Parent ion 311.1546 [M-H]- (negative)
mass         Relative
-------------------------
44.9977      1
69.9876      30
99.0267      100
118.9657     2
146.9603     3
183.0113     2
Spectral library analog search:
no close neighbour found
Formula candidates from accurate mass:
C14H24N4O2S (-0.4 ppm), C12H18F2N8 (-1.2 ppm), C9H25ClN8S (+2.4 ppm), C13H28O6S (+3.9 ppm), C16H25ClN2O2 (+4.6 ppm); 14 CHNOPSFCl formulas within 5 ppm
Elemental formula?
C14H24N4O2S
Elucidated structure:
CCCc1nnsc1C(=O)NC1CCN(CCOC)CC1
Which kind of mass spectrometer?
Orbitrap ID-X
CE:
NCE 60
